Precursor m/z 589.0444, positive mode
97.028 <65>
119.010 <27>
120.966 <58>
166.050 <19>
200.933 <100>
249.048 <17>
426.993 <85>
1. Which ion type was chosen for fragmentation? [M+Na]+
2. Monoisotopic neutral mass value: 566.0550
3. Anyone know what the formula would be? C15H24N2O17P2
4. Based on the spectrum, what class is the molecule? Nucleosides, nucleotides, and analogues > Pyrimidine nucleotides > Pyrimidine nucleotide sugars
5. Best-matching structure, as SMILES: C1(O)C(COP(=O)(O)OP(=O)(O)OC2OC(CO)C(O)C(O)C2O)OC(n2ccc(=O)[nH]c2=O)C1O
6. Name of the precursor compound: UDP-D-glucose
7. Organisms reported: Streptomyces hygroscopicus, Homo sapiens, Glycine max, Escherichia coli, among others
8. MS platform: Orbitrap ID-X
9. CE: stepped or merged NCE 15/20/60
